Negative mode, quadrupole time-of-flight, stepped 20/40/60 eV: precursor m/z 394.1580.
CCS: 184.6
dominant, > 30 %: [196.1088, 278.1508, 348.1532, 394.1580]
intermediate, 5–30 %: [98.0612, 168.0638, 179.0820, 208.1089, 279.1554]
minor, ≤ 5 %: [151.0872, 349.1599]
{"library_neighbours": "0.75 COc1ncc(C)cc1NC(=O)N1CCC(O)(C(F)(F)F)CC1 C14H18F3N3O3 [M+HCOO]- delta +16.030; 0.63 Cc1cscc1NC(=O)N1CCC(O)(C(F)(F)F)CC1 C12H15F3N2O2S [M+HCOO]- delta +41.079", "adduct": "[M+HCOO]-", "candidate_formulas": "C12H27Cl2F2N5 (-3.9 ppm), C15H22F3N3O3 (-4.4 ppm), C11H26F3N5S2 (+4.7 ppm), C10H20FN9O4 (-7.0 ppm), C16H29ClNO3P (+7.0 ppm); 51 CHNOPSFCl formulas within 10 ppm", "formula": "C15H22F3N3O3", "fragments": "348.1532 C15H21F3N3O3-, 278.1508 C14H20N3O3-, 196.1088 C9H14N3O2-", "smiles": "Cc1noc(C)c1CCCNC(=O)N1CCC(O)(C(F)(F)F)CC1"}
